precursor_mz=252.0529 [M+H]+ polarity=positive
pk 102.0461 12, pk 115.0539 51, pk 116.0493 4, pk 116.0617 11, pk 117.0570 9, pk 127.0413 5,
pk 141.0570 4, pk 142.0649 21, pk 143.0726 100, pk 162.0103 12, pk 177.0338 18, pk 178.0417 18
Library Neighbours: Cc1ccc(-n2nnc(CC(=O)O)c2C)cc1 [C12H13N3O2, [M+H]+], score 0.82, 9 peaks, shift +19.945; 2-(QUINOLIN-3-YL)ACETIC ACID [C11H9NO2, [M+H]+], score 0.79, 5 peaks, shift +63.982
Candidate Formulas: C8H14Cl2F3N (+0.3 ppm), C10H10N3O3P (-1.4 ppm), C11H10ClN3O2 (-2.1 ppm), C9H14FNO2S2 (+2.5 ppm), C6H7F2N5O4 (-3.9 ppm); 10 CHNOPSFCl formulas within 5 ppm
Formula: C11H10ClN3O2
Smiles: Cc1c(CC(=O)O)nnn1-c1cccc(Cl)c1
Name: 2-[1-(3-chlorophenyl)-5-methyl-1H-1,2,3-triazol-4-yl]acetic acid
Instrument: Orbitrap ID-X
Collision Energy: 60% (normalized)
